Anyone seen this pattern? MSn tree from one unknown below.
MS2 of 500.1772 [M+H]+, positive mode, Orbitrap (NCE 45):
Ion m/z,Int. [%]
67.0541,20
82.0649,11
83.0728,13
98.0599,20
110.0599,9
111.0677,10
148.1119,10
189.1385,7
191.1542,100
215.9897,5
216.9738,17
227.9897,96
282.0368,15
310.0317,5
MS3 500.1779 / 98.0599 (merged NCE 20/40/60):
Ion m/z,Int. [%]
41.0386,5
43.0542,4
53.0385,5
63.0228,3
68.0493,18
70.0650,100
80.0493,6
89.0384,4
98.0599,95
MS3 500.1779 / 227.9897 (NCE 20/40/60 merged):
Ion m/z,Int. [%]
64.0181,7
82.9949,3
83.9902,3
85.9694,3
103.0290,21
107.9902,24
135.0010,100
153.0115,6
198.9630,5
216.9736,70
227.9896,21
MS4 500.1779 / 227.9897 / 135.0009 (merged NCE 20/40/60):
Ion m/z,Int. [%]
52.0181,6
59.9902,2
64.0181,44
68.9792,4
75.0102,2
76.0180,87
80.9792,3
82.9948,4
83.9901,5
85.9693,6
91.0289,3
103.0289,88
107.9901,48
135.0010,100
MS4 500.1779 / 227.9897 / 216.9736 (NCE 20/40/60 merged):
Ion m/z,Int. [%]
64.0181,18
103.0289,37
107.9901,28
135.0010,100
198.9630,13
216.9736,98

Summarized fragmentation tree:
C24H30N5O3S2+, minus C19H22N4O2S2 gives C5H8NO+
C24H30N5O3S2+, minus C17H24N2O gives C7H6N3O2S2+, minus CH3NO2S gives C6H3N2S+
{"formula": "C24H29N5O3S2", "name": "4-({4-[4-(2,3-DIMETHYLPHENYL)PIPERAZINE-1-CARBONYL]PIPERIDIN-1-YL}SULFONYL)-2,1,3-BENZOTHIADIAZOLE", "smiles": "Cc1cccc(N2CCN(C(=O)C3CCN(S(=O)(=O)c4cccc5nsnc45)CC3)CC2)c1C"}
